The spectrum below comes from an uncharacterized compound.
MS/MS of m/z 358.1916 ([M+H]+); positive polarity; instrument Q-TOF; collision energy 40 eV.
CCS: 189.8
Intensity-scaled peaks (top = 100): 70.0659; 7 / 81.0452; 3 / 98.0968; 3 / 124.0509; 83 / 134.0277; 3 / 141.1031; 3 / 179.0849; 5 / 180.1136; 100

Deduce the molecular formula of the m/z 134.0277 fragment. C4H8NO2S+
Diagnostic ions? 70.0659 = pyrrolinium (proline/pyrrolidine immonium)
Neutral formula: C15H27N5O3S
From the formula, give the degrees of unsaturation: 5
Propose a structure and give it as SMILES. CCCCn1ncc(NC(=O)N2CCC(S(=O)(=O)NCC)C2)c1C
